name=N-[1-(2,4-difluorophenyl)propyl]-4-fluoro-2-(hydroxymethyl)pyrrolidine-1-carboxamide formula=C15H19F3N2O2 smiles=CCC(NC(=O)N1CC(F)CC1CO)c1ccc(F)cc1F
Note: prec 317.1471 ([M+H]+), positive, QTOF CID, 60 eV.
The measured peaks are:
127.0361 <1.00>
123.0614 <0.10>
120.0821 <0.04> (C5H11FNO+)
107.0297 <0.03> (C7H4F+)
103.0549 <0.09> (C5H8FO+)
102.0719 <0.25> (C5H9FN+)
101.0204 <0.05>
84.0811 <0.23> (C5H10N+)
82.0654 <0.27> (C5H8N+)
80.0499 <0.06> (C5H6N+)
67.0545 <0.02> (C5H7+)
67.0421 <0.03> (C4H5N+)
